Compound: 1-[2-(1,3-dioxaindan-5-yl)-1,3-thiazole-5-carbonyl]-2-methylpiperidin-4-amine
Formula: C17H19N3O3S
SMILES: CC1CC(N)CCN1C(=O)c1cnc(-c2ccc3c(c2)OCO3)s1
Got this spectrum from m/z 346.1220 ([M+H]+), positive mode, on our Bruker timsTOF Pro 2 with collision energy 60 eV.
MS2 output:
below 5%	104.051	121.029	174.002	175.010	177.002	232.042	261.033
5-30%	99.057	148.022	165.001	176.016	206.028
above 30% of base peak	146.024	147.032	204.012
